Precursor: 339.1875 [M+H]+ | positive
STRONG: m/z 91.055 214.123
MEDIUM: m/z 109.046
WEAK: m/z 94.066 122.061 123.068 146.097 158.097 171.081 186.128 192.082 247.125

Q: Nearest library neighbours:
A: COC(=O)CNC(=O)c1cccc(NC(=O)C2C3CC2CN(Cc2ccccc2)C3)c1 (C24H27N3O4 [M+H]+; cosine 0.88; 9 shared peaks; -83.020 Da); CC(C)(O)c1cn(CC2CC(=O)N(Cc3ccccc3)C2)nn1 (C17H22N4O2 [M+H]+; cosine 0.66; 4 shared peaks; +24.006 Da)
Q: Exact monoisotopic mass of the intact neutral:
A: 338.1794
Q: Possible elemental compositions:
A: C21H23FN2O (+2.3 ppm), C17H29ClF2O2 (-6.5 ppm), C18H27FN2OS (-7.7 ppm); 34 CHNOPSFCl formulas within 10 ppm
Q: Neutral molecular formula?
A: C21H23FN2O
Q: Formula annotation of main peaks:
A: 247.125 C14H16FN2O+, 214.123 C14H16NO+, 122.061 C7H8NO+, 109.046 C7H6F+
Q: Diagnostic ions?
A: 109.046 = fluorobenzyl
Q: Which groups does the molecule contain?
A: amide, tertiary amine, benzene ring, piperidine, aryl fluoride
Q: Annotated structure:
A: C1C2CC(CN1Cc1ccccc1)C2C(=O)NCc1cccc(F)c1
Q: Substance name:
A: 3-benzyl-N-[(3-fluorophenyl)methyl]-3-azabicyclo[3.1.1]heptane-6-carboxamide
Q: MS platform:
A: Bruker timsTOF Pro 2
Q: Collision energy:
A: 40 eV
Q: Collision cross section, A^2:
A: 183.8
